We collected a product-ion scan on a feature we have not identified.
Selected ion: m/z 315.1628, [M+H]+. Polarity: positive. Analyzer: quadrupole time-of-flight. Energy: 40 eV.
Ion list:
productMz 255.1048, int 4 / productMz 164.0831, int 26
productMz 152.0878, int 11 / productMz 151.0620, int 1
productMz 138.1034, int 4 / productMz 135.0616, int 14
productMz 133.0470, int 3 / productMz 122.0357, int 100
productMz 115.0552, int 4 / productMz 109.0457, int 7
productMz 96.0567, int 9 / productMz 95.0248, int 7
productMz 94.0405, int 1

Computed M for [M+H]+: 315.1628 - 1.0073 = 314.1555
Elemental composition C17H19FN4O (+3.9 ppm, RDBE 10), picked from 34 formulas within 10 ppm.
Annotated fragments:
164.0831 C8H10N3O+, loss of C9H10FN
152.0878 C9H11FN+, loss of C8H9N3O
135.0616 C9H8F+, loss of C8H12N4O
122.0357 C5H4N3O+, loss of C12H16FN
109.0457 C7H6F+, loss of C10H14N4O; fluorobenzyl
Portions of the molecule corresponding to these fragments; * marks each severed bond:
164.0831 *C(=O)c1cnn2c1NCC(C)C2
152.0878 *NC1CC1c1ccc(F)cc1
135.0616 *C1CC1c1ccc(F)cc1
109.0457 *C(*)c1ccc(F)cc1
Everything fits CC1CNc2c(C(=O)NC3CC3c3ccc(F)cc3)cnn2C1, a C17H19FN4O molecule.
